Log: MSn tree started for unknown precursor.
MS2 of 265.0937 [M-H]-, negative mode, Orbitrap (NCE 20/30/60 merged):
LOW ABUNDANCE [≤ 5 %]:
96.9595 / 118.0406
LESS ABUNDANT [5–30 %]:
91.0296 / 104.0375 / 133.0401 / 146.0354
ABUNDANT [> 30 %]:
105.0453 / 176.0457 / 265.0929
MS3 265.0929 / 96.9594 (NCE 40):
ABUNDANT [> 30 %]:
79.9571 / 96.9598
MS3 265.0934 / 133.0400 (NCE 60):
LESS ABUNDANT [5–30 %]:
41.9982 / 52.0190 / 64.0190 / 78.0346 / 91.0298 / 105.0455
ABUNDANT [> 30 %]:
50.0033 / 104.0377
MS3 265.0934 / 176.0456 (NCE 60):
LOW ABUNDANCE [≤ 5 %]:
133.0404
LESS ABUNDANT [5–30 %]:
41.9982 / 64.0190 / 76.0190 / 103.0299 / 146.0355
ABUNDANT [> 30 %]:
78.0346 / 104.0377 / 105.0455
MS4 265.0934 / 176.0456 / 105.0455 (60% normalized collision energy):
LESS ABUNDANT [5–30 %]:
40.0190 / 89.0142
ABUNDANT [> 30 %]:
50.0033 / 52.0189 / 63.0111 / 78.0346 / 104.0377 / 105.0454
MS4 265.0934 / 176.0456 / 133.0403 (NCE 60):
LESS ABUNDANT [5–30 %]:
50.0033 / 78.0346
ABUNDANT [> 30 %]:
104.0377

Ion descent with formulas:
C11H13N4O4-, minus C4H8N2O3 gives C7H5N2O-
C11H13N4O4-, minus C3H7NO2 gives C8H6N3O2-, minus CHNO gives C7H5N2O-
Formula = C11H14N4O4
Class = Organoheterocyclic compounds > Pyrrolopyrimidines
Name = Forodesine
Smiles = O=c1nc[nH]c2c(C3NC(CO)C(O)C3O)c[nH]c12
